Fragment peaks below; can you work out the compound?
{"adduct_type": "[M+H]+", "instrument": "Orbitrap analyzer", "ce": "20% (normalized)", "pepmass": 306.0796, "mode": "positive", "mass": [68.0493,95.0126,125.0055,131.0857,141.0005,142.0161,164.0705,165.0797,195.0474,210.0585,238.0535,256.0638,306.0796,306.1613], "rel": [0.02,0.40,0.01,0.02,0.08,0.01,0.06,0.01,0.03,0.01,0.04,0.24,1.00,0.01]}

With [M+H]+ as the ion type, we get M = 306.0796 - 1.0073 = 305.0723.
Tolerance 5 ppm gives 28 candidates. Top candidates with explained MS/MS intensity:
C13H9F2N5O2 -0.4 ppm, 90%
C15H15NO4S +0.5 ppm, 99%
C14H13FN3O2P -2.0 ppm, 90%
C12H16FNO5S -3.3 ppm, 99%
C10H10F3N5O3 -4.1 ppm, 86%
Candidate C15H15NO4S preferred (+0.5 ppm, RDBE 9); candidates such as C12H16FNO5S achieve the same coverage only with more heteroatom kinds.
With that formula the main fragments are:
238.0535 C11H12NO3S+, loss of C4H4O
164.0705 C9H10NO2+, loss of C6H6O2S
141.0005 C6H5O2S+, loss of C9H11NO2
95.0126 C5H3O2+, loss of C10H13NO2S
Rough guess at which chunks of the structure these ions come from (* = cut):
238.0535 *C(=O)N1CCC(S(=O)(=O)c2ccccc2)C1
164.0705 *C1CCN(C(=O)c2ccco2)C1
141.0005 *S(=O)(=O)c1ccccc1
95.0126 *C(=O)c1ccco1
In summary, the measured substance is O=C(c1ccco1)N1CCC(S(=O)(=O)c2ccccc2)C1, of composition C15H15NO4S.
